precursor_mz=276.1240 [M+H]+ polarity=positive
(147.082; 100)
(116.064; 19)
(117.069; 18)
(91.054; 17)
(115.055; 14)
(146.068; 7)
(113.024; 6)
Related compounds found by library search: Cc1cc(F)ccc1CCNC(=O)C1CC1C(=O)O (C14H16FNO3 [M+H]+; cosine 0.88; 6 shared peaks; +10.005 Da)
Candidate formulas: C15H17NO4 (+3.5 ppm), C13H22FNS2 (-3.8 ppm), C10H18ClN5O2 (+6.6 ppm), C6H16F3N7S (+9.9 ppm); 20 CHNOPSFCl formulas within 10 ppm
Write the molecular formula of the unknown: C15H17NO4
Major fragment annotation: 147.082 C10H11O+, 117.069 C9H9+, 116.064 C9H8+, 115.055 C9H7+, 91.054 C7H7+
Suggested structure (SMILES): COc1cccc2c1CCC2NC(=O)C1(C(=O)O)CC1
Which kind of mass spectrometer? Bruker timsTOF Pro 2
Which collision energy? 40 eV
